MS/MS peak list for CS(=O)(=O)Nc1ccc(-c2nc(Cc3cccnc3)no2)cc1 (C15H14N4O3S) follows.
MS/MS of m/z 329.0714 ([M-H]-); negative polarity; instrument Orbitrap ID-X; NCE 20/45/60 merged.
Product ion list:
**+++ (over 30%)** 329.0715
**++ (5 to 30%)** 76.9701 90.0345 115.0298 132.0328 133.0407 158.0359 159.0438 194.0155 207.0802 208.0883
**+ (up to 5%)** 103.0300 116.0377 120.0091 132.0567 147.0200 211.0183 237.0214 251.0935 286.0659
